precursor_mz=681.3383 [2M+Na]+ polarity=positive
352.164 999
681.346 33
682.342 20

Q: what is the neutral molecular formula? C18H23N3O3
Composition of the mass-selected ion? C36H46N6NaO6+
Instrument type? Bruker timsTOF Pro 2
CE: 20 eV
CCS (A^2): 263.2
